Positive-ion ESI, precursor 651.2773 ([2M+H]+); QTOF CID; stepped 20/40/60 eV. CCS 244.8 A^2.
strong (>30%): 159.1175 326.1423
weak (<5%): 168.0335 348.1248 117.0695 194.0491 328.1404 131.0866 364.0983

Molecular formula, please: C16H23NO4S
Which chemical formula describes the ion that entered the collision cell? C32H47N2O8S2+
Major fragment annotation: 326.1423 C16H24NO4S+, 168.0335 C4H10NO4S+, 159.1175 C12H15+
In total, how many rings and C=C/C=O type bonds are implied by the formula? 6
Which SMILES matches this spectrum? CC(NC(=O)CS(=O)(=O)CCO)c1ccc2c(c1)CCCC2
